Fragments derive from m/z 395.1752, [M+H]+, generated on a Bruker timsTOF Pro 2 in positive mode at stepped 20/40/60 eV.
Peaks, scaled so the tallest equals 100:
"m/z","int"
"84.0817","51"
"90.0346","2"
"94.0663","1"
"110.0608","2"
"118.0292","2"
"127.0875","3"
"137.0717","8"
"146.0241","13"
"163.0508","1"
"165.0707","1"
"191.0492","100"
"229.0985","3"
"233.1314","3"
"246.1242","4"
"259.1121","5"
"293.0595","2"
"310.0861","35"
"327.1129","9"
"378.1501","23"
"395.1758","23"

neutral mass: 394.1675
diagnostic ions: 84.0817 = tetrahydropyridinium (piperidine type)
formula: C18H26N4O4S
groups: amide, sulfonamide, urea, benzene ring, piperidine
name: N-(3-carbamoylphenyl)-3-(cyclopentylsulfamoyl)piperidine-1-carboxamide
smiles: NC(=O)c1cccc(NC(=O)N2CCCC(S(=O)(=O)NC3CCCC3)C2)c1
